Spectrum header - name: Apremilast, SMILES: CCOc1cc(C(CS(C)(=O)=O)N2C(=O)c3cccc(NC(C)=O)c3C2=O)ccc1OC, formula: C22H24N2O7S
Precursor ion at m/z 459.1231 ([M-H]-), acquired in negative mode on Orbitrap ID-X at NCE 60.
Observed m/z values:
Peak: 203.0454 / 285 = C10H7N2O3-
Peak: 187.0144 / 254 = C9H3N2O3-
Peak: 161.0352 / 1000 = C8H5N2O2-
Peak: 160.0402 / 167 = C9H6NO2-
Peak: 93.0012 / 200 = C2H5O2S-
Peak: 78.9855 / 858 = CH3O2S-
Peak: 63.9620 / 927 = O2S-
